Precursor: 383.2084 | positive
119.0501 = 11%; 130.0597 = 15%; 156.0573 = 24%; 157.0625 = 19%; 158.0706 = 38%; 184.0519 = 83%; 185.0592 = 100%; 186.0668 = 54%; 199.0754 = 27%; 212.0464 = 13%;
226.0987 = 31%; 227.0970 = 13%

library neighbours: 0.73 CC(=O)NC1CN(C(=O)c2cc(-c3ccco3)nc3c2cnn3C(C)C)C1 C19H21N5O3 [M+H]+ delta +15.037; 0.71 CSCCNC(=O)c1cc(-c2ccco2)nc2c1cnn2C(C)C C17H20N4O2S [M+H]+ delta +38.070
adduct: [M+H]+
formula: C21H26N4O3
precursor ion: C21H27N4O3+
fragments: 186.0668 C10H8N3O+, 184.0519 C10H6N3O+, 158.0706 C9H8N3+
smiles: CCC1(CO)CCCN1C(=O)c1cc(-c2ccco2)nc2c1cnn2C(C)C
instrument: Bruker timsTOF Pro 2
collision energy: 60 eV
ccs: 199.2
